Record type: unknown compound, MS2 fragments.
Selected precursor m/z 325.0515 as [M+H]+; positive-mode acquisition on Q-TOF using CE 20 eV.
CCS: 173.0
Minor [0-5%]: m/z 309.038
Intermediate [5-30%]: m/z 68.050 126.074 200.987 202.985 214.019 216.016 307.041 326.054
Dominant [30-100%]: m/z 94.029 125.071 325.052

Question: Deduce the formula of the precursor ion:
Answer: C15H15Cl2N2O2+
Question: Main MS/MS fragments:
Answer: 200.987 C9H7Cl2O+; 125.071 C6H9N2O+; 94.029 C5H4NO+
Question: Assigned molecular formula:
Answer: C15H14Cl2N2O2
Question: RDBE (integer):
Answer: 9
Question: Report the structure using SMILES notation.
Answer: CN(C(=O)c1cc[nH]c1)C1c2cc(Cl)cc(Cl)c2CC1O
